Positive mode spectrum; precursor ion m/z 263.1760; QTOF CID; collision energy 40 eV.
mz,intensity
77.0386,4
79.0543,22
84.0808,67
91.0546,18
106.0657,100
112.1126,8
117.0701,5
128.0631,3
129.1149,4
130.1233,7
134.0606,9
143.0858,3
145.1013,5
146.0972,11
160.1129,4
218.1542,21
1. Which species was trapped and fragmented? [M+H]+
2. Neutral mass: 262.1681
3. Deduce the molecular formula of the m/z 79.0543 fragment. C6H7+
4. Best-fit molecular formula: C15H22N2O2
5. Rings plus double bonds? 6
6. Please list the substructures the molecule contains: amide, tertiary amine, benzene ring, morpholine
7. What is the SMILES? CC1CN(C(C(N)=O)c2ccccc2)CC(C)(C)O1
